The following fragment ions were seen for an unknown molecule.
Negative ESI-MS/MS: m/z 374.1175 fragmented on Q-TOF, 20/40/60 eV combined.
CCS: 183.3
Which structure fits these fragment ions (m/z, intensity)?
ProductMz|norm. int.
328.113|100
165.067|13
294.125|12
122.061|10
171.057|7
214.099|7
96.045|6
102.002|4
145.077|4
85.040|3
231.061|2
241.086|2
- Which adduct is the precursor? [M+HCOO]-
- What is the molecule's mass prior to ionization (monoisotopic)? 329.1198
- Peak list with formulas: 328.113 C17H18N3O2S-; 294.125 C17H16N3O2-; 214.099 C12H12N3O-; 171.057 C10H7N2O-; 165.067 C8H9N2O2-; 122.061 C7H8NO-; 102.002 C3H4NOS-; 96.045 C5H6NO-
- Determine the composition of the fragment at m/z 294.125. C17H16N3O2-
- What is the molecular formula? C17H19N3O2S
- double_bond_equivalents: 10
- Best-matching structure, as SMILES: c1ccc2cc(CNC(=O)C3CSC4(C)CCC(=O)N34)[nH]c2c1
